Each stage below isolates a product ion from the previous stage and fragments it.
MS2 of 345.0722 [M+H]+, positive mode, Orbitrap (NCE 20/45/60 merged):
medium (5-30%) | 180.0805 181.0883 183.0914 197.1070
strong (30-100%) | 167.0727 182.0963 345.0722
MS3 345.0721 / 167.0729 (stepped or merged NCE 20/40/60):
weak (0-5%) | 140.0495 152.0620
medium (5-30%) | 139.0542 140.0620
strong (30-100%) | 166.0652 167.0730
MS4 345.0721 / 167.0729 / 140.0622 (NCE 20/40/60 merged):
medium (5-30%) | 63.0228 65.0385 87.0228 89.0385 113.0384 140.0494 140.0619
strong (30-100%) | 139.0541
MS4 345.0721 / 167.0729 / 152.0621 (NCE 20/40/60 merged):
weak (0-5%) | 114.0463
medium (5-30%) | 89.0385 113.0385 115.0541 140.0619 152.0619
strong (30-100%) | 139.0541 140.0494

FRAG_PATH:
C17H17N2O2S2+, minus C5H8NO2S2 gives C12H9N+, minus CHN gives C11H8+
C17H17N2O2S2+, minus C5H8NO2S2 gives C12H9N+, minus HN gives C12H8+
Formula	C17H16N2O2S2
Smiles	Cc1cccc(-c2ncccc2CNS(=O)(=O)c2cccs2)c1
Name	N-{[2-(3-METHYLPHENYL)PYRIDIN-3-YL]METHYL}THIOPHENE-2-SULFONAMIDE
